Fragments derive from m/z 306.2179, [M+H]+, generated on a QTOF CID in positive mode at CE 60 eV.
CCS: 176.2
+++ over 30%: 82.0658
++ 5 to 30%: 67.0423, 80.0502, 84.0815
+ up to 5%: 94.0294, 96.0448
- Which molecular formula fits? C17H27N3O2
- Identity: 4-{2-[3-(ethoxymethyl)pyrrolidine-1-carbonyl]-1H-pyrrol-1-yl}piperidine
- Canonical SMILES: CCOCC1CCN(C(=O)c2cccn2C2CCNCC2)C1
